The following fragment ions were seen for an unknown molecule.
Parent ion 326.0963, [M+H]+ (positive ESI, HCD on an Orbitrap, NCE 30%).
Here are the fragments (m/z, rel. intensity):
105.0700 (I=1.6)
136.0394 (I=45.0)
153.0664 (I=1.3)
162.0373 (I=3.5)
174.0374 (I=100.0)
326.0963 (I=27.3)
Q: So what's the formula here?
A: C17H15N3O2S
Q: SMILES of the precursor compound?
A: COc1ncccc1C(=O)NCc1cccnc1-c1ccsc1
